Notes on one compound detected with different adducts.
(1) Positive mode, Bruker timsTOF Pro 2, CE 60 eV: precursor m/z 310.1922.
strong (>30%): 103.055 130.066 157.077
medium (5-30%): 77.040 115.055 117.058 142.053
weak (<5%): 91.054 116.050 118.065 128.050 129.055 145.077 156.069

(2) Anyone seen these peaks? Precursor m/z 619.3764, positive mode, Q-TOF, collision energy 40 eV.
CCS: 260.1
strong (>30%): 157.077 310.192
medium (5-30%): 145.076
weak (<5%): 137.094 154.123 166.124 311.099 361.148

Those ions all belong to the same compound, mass 309.1849 from 310.1922 as [M+H]+, 309.1846 from 619.3764 as [2M+H]+.
Formula: C19H23N3O
Fragments: from the [M+H]+ precursor, 157.077 C10H9N2+; 142.053 C9H6N2+; 130.066 C9H8N+; 103.055 C8H7+; 77.040 C6H5+
Smiles: O=C(NCc1ccc(-c2c[nH]cn2)cc1)C1CCC2(CC1)CC2
